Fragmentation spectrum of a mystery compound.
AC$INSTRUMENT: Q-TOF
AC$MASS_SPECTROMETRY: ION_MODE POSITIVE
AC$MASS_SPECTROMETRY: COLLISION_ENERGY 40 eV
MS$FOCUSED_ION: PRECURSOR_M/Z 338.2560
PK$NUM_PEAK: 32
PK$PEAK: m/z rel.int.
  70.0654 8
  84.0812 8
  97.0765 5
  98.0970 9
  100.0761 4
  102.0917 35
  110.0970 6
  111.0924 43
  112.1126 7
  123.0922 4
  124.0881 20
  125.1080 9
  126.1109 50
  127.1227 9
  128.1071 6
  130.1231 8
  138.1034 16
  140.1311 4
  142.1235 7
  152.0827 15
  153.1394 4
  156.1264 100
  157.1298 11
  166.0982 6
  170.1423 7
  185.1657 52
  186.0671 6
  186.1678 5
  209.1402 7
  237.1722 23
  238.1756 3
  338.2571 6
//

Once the [M+H]+ adduct is accounted for, M = 338.2560 - 1.0073 = 337.2487 Da.
How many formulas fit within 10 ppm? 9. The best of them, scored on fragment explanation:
C14H32FN5O3 -0.6 ppm, 56%
C15H36N3O3P -2.1 ppm, 51%
C17H31N5O2 +2.8 ppm, 83%
C14H35N5O2S -7.2 ppm, 51%
The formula C17H31N5O2 best accounts for the observed fragments, at +2.8 ppm and RDBE 5.
Can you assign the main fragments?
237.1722 C12H21N4O+, loss of C5H11NO
185.1657 C10H21N2O+, loss of C7H11N3O
152.0827 C7H10N3O+, loss of C10H22N2O
138.1034 C7H12N3+, loss of C10H20N2O2
125.1080 C7H13N2+, loss of C10H19N3O2
124.0881 C6H10N3+, loss of C11H22N2O2
111.0924 C6H11N2+, loss of C11H21N3O2
102.0917 C5H12NO+, loss of C12H20N4O
98.0970 C6H12N+, loss of C11H20N4O2
Cleaved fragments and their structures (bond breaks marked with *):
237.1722 *C(CC)CN(*)CC(=O)Nc1c(C)nn(C)c1C
185.1657 *CN1CCN(CCOC)C(CC)C1
152.0827 *C(=O)Nc1c(C)nn(C)c1C
124.0881 *Nc1c(C)nn(C)c1C
The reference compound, CCC1CN(CC(=O)Nc2c(C)nn(C)c2C)CCN1CCOC, has the formula C17H31N5O2.
